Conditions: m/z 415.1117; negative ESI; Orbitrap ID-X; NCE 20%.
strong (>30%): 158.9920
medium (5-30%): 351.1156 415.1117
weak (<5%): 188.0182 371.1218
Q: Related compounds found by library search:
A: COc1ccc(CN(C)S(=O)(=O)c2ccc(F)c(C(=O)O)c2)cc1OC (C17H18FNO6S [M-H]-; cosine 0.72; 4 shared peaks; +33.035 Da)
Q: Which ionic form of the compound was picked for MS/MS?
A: [M-H]-
Q: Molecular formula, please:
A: C21H21FN2O4S
Q: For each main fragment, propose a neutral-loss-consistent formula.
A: 188.0182 C7H7FNO2S-; 158.9920 C6H4FO2S-
Q: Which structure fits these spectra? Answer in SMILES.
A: O=C(O)Cc1c2n(c3ccccc13)CC(N(C)S(=O)(=O)c1ccc(F)cc1)CC2
